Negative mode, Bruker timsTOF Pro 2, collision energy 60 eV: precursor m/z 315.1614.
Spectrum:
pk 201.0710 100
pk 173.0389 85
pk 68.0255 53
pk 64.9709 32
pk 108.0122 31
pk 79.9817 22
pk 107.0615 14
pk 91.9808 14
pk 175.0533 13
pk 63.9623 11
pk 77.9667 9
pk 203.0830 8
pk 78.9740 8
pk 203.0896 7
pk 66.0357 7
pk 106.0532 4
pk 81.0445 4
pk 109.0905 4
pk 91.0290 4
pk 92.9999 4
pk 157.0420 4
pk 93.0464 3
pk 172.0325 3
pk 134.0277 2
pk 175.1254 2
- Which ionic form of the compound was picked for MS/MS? [M-H]-
- Annotated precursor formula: C12H23N6O2S-
- Interpret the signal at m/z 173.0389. C6H9N2O2S-
- Precursor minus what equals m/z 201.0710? C4H10N4
- Give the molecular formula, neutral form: C12H24N6O2S
- Please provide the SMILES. CCS(=O)(=O)NCCN1CC(N(C)C)C(n2ccnn2)C1
